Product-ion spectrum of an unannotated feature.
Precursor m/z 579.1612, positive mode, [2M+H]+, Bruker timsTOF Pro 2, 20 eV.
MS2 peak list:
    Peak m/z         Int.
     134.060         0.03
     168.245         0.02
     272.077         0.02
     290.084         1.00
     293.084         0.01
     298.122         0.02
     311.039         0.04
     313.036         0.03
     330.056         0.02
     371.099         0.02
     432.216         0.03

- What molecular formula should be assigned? C15H15NO3S
- SMILES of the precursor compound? O=C(CCc1cccs1)NCc1ccc(C(=O)O)cc1
- What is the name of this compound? 4-{[3-(thiophen-2-yl)propanamido]methyl}benzoic acid
